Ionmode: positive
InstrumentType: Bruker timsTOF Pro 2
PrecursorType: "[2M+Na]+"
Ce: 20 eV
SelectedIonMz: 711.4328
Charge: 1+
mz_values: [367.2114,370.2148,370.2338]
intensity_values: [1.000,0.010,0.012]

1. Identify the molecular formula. C19H28N4O2
2. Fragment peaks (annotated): 367.2114 C19H28N4NaO2+
